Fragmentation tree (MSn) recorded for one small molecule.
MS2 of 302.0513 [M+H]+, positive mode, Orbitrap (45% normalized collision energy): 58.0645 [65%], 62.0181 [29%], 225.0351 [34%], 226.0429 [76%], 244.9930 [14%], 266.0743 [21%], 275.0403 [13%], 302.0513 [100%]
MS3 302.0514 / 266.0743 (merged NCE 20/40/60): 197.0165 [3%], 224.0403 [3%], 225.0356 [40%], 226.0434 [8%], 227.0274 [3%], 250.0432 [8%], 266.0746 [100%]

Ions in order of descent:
C15H13ClN3S+, minus ClH gives C15H12N3S+
FORMULA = C15H12ClN3S
SMILES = Clc1ccccc1-c1csc2ncnc(NC3CC3)c12
